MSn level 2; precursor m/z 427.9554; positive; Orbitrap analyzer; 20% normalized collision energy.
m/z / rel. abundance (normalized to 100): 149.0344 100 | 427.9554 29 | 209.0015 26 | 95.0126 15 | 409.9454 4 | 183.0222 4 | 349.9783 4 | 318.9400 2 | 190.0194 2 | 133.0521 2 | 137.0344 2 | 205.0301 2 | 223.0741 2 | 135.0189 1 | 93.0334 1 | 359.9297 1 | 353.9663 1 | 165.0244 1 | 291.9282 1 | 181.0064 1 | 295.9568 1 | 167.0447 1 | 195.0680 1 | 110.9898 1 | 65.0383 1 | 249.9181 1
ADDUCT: [M+H]+
FORMULA: C14H10IN3O3S
SMILES: O=C(CSc1nnc(-c2ccco2)o1)Nc1ccc(I)cc1
NAME: 2-{[5-(2-furyl)-1,3,4-oxadiazol-2-yl]sulfanyl}-N-(4-iodophenyl)acetamide
